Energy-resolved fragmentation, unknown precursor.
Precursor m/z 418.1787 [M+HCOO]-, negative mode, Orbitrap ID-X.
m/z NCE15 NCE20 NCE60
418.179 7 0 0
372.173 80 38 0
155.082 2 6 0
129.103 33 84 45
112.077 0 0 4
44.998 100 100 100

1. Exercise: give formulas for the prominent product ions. 372.173 C20H23FN3O3-, 129.103 C6H13N2O-
2. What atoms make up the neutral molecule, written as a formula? C20H24FN3O3
3. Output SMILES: CCCNC(=O)C(C)NC(=O)NCc1cccc(Oc2ccccc2F)c1
